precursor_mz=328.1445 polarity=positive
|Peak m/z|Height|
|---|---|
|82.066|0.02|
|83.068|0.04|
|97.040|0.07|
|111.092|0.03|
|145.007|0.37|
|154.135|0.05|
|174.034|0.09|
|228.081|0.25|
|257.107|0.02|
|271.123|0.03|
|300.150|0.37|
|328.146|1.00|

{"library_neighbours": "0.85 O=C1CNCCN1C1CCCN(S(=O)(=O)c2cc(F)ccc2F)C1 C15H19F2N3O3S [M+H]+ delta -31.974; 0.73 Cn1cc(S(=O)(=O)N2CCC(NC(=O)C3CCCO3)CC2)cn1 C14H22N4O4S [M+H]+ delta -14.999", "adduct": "[M+H]+", "neutral_mass": "327.1365", "candidate_formulas": "C15H22ClF4N (-1.4 ppm), C13H21N5O3S (+2.2 ppm), C11H23F2N5S2 (+2.8 ppm), C12H26ClN3O3S (-3.4 ppm), C16H23FNO3P (-8.4 ppm); 41 CHNOPSFCl formulas within 10 ppm", "formula": "C13H21N5O3S", "precursor_ion": "C13H22N5O3S+", "smiles": "Cn1nccc1S(=O)(=O)N1CCCC(N2CCNCC2=O)C1", "name": "1-{1-[(1-methyl-1H-pyrazol-5-yl)sulfonyl]piperidin-3-yl}piperazin-2-one", "instrument": "Bruker timsTOF Pro 2", "collision_energy": "20/40/60 eV combined", "ccs": "169.8"}
